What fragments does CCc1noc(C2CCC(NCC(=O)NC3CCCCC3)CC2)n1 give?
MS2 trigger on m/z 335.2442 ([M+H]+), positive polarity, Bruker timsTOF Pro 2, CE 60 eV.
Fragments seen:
# S [above 30% of base peak]
81.070, 79.054
# M [5-30%]
125.071, 179.119, 83.085, 138.092, 77.039
# W [below 5%]
69.009, 100.112, 110.097, 97.039
CCS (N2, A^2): 190.3
